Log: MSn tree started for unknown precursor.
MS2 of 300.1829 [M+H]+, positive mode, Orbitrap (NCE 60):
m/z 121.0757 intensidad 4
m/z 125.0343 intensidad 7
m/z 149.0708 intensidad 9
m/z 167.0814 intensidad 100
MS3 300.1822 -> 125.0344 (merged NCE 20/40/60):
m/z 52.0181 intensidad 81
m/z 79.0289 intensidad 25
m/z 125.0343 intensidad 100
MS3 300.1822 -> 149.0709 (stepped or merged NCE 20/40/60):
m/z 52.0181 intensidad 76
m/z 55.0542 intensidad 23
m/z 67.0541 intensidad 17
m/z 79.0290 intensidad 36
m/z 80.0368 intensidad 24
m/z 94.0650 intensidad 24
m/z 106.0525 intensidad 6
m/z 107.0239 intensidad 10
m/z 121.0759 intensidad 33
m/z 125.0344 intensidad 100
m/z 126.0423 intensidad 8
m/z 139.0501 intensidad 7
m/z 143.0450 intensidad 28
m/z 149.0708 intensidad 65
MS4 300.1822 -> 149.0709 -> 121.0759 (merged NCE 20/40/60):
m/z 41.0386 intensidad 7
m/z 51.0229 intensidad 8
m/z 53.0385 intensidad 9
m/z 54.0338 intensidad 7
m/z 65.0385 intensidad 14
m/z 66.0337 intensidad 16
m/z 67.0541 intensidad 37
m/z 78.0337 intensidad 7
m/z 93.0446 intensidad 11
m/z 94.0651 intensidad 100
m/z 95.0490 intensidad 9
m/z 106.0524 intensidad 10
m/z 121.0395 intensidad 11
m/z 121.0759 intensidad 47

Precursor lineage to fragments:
C16H22N5O+ -(C8H13N3)-> C8H9N2O+ -(CO)-> C7H9N2+
{"formula": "C16H21N5O", "smiles": "O=C(c1cn2c(n1)CCCC2)N1CCC(c2ccn[nH]2)CC1"}
